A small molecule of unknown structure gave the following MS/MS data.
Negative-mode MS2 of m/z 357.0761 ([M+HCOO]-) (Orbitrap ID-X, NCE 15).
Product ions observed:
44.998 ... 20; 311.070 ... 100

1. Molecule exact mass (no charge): 312.0778
2. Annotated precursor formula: C17H14ClN4O3-
3. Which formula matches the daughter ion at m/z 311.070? C16H12ClN4O-
4. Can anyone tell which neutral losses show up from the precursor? CH2O2 (formic acid from the adduct) to 311.070
5. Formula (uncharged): C16H13ClN4O
6. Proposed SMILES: c1ccnc(Cl)c1-n1ncc(C(=O)Nc2ccccc2)c1C
